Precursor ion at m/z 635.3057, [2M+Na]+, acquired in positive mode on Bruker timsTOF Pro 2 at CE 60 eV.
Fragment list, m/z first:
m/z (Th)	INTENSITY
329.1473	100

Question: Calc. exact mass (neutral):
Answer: 306.1580
Question: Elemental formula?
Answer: C16H22N2O4
Question: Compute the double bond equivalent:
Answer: 7
